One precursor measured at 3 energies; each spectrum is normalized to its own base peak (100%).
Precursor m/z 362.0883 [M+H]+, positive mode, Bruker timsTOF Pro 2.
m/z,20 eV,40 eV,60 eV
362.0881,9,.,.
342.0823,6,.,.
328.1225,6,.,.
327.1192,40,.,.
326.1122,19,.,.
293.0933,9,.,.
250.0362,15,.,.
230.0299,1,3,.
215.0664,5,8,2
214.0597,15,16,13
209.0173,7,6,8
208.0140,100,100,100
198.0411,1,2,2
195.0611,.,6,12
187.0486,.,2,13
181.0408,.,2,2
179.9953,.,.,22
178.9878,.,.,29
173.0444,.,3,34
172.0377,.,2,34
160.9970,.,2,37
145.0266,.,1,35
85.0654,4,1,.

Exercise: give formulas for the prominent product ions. 327.1192 C15H16F3N3O2+; 326.1122 C15H15F3N3O2+; 250.0362 C9H8ClF3N3+; 178.9878 C7H3ClF3+; 173.0444 C8H6F3N+; 172.0377 C8H5F3N+; 145.0266 C7H4F3+. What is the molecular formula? C15H15ClF3N3O2. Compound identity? 3-chloro-N-{[5-(oxan-4-yl)-1,2,4-oxadiazol-3-yl]methyl}-5-(trifluoromethyl)aniline. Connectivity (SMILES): FC(F)(F)c1cc(Cl)cc(NCc2noc(C3CCOCC3)n2)c1.
